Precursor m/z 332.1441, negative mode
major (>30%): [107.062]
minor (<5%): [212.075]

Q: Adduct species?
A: [M-H]-
Q: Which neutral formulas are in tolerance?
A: C17H20F5N (-0.6 ppm), C17H23N3O2S (+0.8 ppm), C14H22ClF2N5 (-5.4 ppm); 45 CHNOPSFCl formulas within 10 ppm
Q: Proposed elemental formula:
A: C17H23N3O2S
Q: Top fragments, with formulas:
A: 107.062 C6H7N2-
Q: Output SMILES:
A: Cc1nccnc1CCNS(=O)(=O)c1ccc(CC(C)C)cc1
Q: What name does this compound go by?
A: 4-(2-methylpropyl)-N-[2-(3-methylpyrazin-2-yl)ethyl]benzene-1-sulfonamide
Q: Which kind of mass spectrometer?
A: Bruker timsTOF Pro 2
Q: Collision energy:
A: 40 eV
Q: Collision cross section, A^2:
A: 184.8
